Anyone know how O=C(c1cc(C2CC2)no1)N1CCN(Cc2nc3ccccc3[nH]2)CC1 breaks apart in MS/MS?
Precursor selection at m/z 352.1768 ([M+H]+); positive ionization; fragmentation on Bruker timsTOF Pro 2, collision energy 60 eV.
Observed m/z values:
179.0824 3 C9H11N2O2+
136.0396 4 C7H6NO2+
131.0609 100 C8H7N2+
119.0609 4 C7H7N2+
108.0449 41 C6H6NO+
104.0499 29
99.0920 3 C5H11N2+
98.0841 3 C5H10N2+
98.0605 13 C5H8NO+
80.0502 23 C5H6N+
77.0394 12 C6H5+
72.0455 3 C3H6NO+
